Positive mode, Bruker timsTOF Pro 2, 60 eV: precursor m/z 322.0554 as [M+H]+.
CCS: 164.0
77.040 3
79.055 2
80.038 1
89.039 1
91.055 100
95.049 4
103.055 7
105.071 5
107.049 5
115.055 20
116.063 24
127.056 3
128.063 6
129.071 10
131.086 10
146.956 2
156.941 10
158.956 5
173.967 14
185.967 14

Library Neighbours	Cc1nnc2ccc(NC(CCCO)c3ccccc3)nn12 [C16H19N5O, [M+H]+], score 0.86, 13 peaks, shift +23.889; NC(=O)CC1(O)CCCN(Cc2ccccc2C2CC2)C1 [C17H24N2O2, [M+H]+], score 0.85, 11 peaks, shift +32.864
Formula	C14H16BrN3O
Fragments	185.967 C5H5BrN3+; 173.967 C4H5BrN3+; 116.063 C9H8+; 115.055 C9H7+; 91.055 C7H7+
Diagnostic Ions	91.055 = benzyl/tropylium
Smiles	c1(C(CCO)CNc2ncc(Br)cn2)ccccc1
Name	4-[(5-bromopyrimidin-2-yl)amino]-3-phenylbutan-1-ol
